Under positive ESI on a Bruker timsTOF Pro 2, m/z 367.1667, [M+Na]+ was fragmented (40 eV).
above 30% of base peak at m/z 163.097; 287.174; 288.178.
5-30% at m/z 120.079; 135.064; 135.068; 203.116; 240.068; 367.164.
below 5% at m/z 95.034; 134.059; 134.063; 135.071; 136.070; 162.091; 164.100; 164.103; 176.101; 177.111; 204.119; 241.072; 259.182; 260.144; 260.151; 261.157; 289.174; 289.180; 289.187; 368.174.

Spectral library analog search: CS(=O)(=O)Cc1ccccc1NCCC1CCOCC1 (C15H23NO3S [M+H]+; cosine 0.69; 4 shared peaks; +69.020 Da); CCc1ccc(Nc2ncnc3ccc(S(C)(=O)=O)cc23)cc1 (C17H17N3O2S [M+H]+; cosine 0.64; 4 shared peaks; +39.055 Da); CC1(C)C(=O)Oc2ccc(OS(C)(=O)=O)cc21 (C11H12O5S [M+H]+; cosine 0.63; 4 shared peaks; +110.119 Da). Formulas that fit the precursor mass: C9H28N8O2S2 (-0.5 ppm), C15H26FN4O2P (-0.8 ppm), C16H28N2O4S (+1.5 ppm), C18H30Cl2N2 (-3.3 ppm), C12H28N2O9 (-5.8 ppm); 50 CHNOPSFCl formulas within 10 ppm. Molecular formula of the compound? C16H28N2O4S. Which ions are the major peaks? 287.174 C15H24N2NaO2+; 240.068 C9H15NNaO3S+; 203.116 C10H16N2NaO+. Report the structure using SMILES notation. CC(NC(=O)C1(S(C)(=O)=O)CCCC1)C(=O)N1CCCCC1C.
